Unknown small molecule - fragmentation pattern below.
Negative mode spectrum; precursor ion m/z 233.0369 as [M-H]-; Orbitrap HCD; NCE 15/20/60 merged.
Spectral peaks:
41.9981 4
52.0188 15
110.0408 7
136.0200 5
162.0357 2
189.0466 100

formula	C11H7FN2O3
smiles	O=C(O)c1ccc(=O)n(-c2ccc(F)cc2)n1
